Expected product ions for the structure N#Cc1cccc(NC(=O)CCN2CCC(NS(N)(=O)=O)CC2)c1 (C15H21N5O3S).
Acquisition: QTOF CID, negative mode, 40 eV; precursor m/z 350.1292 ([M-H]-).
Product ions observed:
large: 271.158 [C15H19N4O-]
medium: 77.965 [NO2S-], 94.993 [H3N2O2S-], 117.044, 178.068
small: 171.053, 254.127, 269.145, 272.154
Collision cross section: 189.8
